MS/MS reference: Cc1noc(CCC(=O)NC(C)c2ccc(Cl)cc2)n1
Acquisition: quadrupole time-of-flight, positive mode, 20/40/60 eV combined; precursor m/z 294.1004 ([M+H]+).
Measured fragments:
Dominant [above 30% of base peak]: 139.0311 / 103.0542
Intermediate [5-30%]: 77.0382 / 156.0766
Minor [below 5%]: 102.0463
Collision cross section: 172.0
